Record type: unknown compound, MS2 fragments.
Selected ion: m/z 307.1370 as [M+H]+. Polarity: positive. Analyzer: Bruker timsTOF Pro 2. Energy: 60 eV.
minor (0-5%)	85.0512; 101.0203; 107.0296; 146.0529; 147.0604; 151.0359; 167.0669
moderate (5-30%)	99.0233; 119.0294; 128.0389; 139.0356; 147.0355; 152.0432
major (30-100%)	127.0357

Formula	C15H16F2N4O
Groups	amide, benzene ring, aryl fluoride
Smiles	c1c(F)ccc(C2(C(=O)Nc3nncn3CC)CCC2)c1F
